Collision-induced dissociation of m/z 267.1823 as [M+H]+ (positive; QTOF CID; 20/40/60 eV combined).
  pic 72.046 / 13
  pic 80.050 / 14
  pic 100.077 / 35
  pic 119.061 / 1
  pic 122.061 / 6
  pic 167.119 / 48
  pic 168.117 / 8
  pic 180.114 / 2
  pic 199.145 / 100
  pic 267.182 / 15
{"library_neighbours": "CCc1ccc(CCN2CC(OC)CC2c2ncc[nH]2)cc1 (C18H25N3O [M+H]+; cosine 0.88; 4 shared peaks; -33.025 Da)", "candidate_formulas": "C13H22N4O2 (+2.8 ppm), C11H27N2O3P (-3.4 ppm), C12H27ClN2O2 (-4.1 ppm); 7 CHNOPSFCl formulas within 10 ppm", "formula": "C13H22N4O2", "fragments": "199.145 C10H19N2O2+, 167.119 C9H15N2O+, 100.077 C5H10NO+, 80.050 C5H6N+, 72.046 C3H6NO+", "name": "3-[(4R)-2-(1H-imidazol-2-yl)-4-methoxypyrrolidin-1-yl]-N,N-dimethylpropanamide", "smiles": "O=C(CCN1CC(OC)CC1c1ncc[nH]1)N(C)C"}
